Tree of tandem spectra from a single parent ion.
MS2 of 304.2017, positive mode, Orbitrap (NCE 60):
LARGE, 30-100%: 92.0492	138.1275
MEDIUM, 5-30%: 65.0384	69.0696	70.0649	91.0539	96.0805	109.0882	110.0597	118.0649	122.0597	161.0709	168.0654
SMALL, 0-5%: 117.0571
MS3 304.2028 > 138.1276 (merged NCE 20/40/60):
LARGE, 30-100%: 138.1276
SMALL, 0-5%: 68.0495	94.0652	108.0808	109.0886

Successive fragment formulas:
C17H26N3O2+ -(C8H10N2O2)-> C9H16N+
Question: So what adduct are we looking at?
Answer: [M+H]+
Question: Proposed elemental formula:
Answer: C17H25N3O2
Question: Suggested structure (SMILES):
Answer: COc1cc(C)cnc1C(=O)NCC1CCN(C2CC2)CC1
